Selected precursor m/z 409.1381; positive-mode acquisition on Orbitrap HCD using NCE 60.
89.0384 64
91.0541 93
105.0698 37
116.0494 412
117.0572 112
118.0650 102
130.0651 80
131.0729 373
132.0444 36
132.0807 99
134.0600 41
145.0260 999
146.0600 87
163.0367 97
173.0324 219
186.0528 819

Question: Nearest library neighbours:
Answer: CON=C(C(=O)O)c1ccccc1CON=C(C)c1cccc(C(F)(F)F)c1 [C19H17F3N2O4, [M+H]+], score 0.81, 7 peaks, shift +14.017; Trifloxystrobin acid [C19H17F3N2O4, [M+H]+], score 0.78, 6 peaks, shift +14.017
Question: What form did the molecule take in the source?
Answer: [M+H]+
Question: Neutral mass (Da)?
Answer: 408.1297
Question: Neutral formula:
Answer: C20H19F3N2O4
Question: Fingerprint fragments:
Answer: 91.0541 = benzyl/tropylium
Question: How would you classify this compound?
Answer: Trifluoromethylbenzenes
Question: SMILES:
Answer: FC(F)(F)c1cccc(C(C)=NOCc2ccccc2C(=NOC)C(=O)OC)c1
Question: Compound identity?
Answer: Trifloxystrobin
